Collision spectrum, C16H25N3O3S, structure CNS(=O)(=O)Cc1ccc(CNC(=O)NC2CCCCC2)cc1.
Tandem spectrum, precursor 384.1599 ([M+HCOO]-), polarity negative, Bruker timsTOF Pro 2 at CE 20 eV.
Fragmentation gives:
#	mz	I(rel)
1	243.151	100
2	338.155	68
3	93.998	24
4	118.067	9
